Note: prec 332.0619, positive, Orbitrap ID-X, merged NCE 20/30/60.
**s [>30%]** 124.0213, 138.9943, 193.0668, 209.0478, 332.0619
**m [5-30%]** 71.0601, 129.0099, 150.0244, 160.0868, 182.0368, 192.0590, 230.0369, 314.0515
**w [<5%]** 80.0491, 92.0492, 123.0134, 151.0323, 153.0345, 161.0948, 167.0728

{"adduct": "[M+H]+", "candidate_formulas": "C16H14ClN3OS (0.0 ppm), C22H6FN3 (+0.1 ppm), C14H13N5OS2 (-4.6 ppm), C9H11ClFN9S (+4.7 ppm), C13H12ClF6N (-4.9 ppm); 39 CHNOPSFCl formulas within 5 ppm", "formula": "C16H14ClN3OS", "fragments": "314.0515 C16H13ClN3S+; 209.0478 C10H10ClN2O+; 193.0668 C9H11N3S+; 192.0590 C9H10N3S+; 182.0368 C9H9ClNO+; 150.0244 C7H6N2S+; 138.9943 C7H4ClO+; 124.0213 C6H6NS+", "groups": "amide, thioether, benzene ring, pyridine, aryl chloride", "smiles": "S(Cc1cccnc1)C1=NCCN1C(=O)c1cccc(Cl)c1"}
